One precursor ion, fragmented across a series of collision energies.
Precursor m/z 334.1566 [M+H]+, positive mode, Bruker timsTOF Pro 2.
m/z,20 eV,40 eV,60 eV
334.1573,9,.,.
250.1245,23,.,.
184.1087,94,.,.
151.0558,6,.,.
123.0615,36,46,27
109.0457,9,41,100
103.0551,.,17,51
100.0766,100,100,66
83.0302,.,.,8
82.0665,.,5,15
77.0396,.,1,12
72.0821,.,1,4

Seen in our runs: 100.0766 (C5H10NO+) tops the low-energy scan, 109.0457 (C7H6F+) tops the high-energy scan.
Which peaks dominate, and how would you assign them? 250.1245 C14H17FNO2+; 123.0615 C8H8F+; 109.0457 C7H6F+; 100.0766 C5H10NO+; 82.0665 C5H8N+
Molecular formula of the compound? C17H20FN3O3
Proposed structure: Cc1noc(C2C(C)OCCN2C(=O)CCc2ccc(F)cc2)n1
What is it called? 3-(4-fluorophenyl)-1-[(2R,3S)-2-methyl-3-(3-methyl-1,2,4-oxadiazol-5-yl)morpholin-4-yl]propan-1-one
